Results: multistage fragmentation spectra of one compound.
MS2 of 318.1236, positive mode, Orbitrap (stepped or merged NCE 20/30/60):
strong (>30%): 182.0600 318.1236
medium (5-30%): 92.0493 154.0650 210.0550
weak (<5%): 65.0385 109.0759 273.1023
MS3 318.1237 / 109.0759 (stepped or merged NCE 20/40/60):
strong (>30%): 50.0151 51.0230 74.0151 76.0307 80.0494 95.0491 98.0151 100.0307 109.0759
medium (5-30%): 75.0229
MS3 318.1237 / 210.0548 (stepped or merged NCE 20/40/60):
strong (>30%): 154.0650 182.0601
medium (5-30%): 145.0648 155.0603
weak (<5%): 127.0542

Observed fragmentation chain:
C19H16N3O2+, minus C13H7NO2 gives C6H9N2+
C19H16N3O2+, minus C6H8N2 gives C13H8NO2+
1. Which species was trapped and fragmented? [M+H]+
2. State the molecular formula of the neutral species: C19H15N3O2
3. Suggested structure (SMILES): O=C(CN1C(=O)c2cccc3cccc1c23)NCc1cccnc1
